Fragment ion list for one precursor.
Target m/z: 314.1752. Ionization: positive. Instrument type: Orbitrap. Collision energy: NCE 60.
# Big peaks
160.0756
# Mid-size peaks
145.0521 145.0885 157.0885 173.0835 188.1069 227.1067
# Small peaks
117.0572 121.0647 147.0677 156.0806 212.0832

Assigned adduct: [M+H]+. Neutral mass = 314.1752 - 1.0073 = 313.1679 Da.
Formula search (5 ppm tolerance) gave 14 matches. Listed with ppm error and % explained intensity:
C10H25FN5O3P +0.1 ppm, 35%
C19H23NO3 +0.4 ppm, 100%
C9H21F2N7O3 +1.7 ppm, 66%
C12H23N7OS -1.8 ppm, 99%
C13H24N5O2P +3.7 ppm, 99%
In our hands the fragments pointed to C19H23NO3: +0.4 ppm, RDBE 9.
Reading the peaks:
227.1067 C15H15O2+, loss of C4H9NO
188.1069 C12H14NO+, loss of C7H10O2
173.0835 C11H11NO+, loss of C8H13O2
160.0756 C10H10NO+, loss of C9H14O2
157.0885 C11H11N+, loss of C8H13O3
Fragment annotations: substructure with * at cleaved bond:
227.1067 *C(*)(c1ccc(OC)cc1)c1ccc(OC)cc1
Everything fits C1CCNC1C(O)(c1ccc(OC)cc1)c1ccc(OC)cc1, a C19H23NO3 molecule.
